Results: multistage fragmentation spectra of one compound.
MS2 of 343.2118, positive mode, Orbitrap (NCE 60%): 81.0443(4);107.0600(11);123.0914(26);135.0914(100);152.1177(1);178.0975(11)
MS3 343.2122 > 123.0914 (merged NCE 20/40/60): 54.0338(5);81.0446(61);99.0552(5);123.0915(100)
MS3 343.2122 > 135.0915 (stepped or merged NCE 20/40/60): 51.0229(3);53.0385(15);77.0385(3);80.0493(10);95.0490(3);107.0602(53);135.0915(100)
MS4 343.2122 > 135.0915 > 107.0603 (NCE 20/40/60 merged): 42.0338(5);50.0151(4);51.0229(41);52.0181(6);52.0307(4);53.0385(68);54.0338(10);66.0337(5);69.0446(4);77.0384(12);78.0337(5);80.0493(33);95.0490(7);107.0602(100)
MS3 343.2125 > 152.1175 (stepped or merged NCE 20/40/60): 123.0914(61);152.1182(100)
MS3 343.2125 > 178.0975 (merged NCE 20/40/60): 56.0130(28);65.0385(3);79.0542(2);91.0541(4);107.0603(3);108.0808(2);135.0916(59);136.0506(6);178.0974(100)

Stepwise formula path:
C19H27N4O2+ -(C12H16N2O2)-> C7H11N2+
C19H27N4O2+ -(C11H16N2O2)-> C8H11N2+ -(C2H4)-> C6H7N2+
C19H27N4O2+ -(C11H13NO2)-> C8H14N3+
C19H27N4O2+ -(C10H15NO)-> C9H12N3O+
Which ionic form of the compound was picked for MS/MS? [M+H]+. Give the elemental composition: C19H26N4O2. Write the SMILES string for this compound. O(CCCC)c1ccc(NC(=O)NCc2cnn3c2CCCC3)cc1.
